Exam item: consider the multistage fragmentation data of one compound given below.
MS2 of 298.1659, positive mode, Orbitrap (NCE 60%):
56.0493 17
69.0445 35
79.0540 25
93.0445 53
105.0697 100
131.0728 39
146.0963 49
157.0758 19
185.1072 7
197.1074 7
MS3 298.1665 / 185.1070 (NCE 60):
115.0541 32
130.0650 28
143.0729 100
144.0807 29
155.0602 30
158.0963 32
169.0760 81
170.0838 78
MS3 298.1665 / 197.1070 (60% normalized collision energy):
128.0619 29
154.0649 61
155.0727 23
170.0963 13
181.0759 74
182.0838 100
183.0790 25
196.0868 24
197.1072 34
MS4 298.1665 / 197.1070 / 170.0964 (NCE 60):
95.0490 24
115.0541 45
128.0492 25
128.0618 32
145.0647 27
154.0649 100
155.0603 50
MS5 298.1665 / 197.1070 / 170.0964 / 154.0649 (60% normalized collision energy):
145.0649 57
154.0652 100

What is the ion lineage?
C16H20N5O+, minus C4H7N3O gives C12H13N2+
C16H20N5O+, minus C3H7N3O gives C13H13N2+, minus CHN gives C12H12N+, minus CH4 gives C11H8N+
How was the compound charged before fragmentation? [M+H]+
Chemical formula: C16H19N5O
Give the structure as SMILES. Cc1ccc(C)c(-n2ncc(NCc3noc(C)n3)c2C)c1
